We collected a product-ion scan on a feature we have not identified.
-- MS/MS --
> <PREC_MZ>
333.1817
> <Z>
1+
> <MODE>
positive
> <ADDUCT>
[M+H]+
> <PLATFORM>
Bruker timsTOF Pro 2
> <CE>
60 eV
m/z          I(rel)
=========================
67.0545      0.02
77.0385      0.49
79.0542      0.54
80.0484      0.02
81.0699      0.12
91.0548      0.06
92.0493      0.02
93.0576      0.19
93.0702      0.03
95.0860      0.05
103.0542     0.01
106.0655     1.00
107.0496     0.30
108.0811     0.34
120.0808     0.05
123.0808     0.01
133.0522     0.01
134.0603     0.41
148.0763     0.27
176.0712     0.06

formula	C18H24N2O4
smiles	CC(=O)Nc1cccc(C(=O)NC2(CC(=O)O)CCCCC2)c1C
name	2-[1-(3-acetamido-2-methylbenzamido)cyclohexyl]acetic acid
